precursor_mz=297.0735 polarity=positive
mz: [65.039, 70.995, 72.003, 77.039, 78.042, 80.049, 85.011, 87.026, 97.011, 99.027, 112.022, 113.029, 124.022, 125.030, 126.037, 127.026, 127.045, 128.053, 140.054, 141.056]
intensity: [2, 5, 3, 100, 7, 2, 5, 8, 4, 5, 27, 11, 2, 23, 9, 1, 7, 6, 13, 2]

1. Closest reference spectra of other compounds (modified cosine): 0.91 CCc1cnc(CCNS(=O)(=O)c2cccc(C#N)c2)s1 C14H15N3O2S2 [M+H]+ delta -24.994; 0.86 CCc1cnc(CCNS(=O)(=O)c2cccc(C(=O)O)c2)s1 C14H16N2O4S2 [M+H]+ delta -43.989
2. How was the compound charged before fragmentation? [M+H]+
3. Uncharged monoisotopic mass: 296.0653
4. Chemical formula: C13H16N2O2S2
5. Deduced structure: CCc1cnc(CCNS(=O)(=O)c2ccccc2)s1
6. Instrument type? Bruker timsTOF Pro 2
7. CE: 60 eV
8. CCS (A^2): 164.3
